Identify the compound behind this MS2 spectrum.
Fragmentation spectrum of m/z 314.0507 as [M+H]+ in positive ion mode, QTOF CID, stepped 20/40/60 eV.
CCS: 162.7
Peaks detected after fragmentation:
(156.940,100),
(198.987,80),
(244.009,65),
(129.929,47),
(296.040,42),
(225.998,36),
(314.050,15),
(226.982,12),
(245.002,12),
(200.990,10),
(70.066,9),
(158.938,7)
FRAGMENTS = 244.009 C8H11BrN3O+, 198.987 C7H8BrN2+, 156.940 C4H2BrN2+
FORMULA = C12H16BrN3O2
RDBE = 6
GROUPS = amide, alcohol, pyrimidine, aryl bromide
SMILES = C=CC(CO)NC(=O)c1nc(C(C)C)ncc1Br
